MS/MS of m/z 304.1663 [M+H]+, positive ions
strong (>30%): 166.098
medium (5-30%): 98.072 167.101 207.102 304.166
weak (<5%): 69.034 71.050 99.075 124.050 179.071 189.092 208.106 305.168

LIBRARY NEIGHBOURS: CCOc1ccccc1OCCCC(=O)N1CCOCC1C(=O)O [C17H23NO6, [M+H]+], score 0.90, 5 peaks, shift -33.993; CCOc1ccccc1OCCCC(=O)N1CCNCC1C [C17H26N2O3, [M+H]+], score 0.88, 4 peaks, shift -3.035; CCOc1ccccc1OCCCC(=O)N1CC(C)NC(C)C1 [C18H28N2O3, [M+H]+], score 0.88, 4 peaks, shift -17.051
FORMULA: C16H21N3O3
FRAGMENTS: 207.102 C12H15O3+; 166.098 C8H12N3O+; 98.072 C4H8N3+
SMILES: CCOc1ccccc1OCCCC(=O)Nc1ccnn1C
INSTRUMENT: Bruker timsTOF Pro 2
COLLISION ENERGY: 20 eV
CCS: 168.8
